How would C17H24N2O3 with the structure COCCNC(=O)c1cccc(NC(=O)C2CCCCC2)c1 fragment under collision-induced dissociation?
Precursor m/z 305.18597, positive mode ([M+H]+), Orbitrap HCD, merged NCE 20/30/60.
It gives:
55.05391 4
83.08509 42
91.05384 5
92.04903 6
110.05960 2
111.08000 9
120.04398 10
202.12262 3
230.11767 100
260.14313 3
273.15994 23
305.18619 26
